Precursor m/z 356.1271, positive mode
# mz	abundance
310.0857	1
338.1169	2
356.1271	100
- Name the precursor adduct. [M+H]+
- Assigned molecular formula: C18H18ClN5O
- Annotated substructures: alcohol; aniline nitrogen; benzene ring; pyridine; pyrimidine; aryl chloride
- Give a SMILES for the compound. OCCCNc1cc(-c2ccnc(Nc3cccc(Cl)c3)n2)ccn1
- MS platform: Orbitrap ID-X
- Which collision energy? NCE 20%
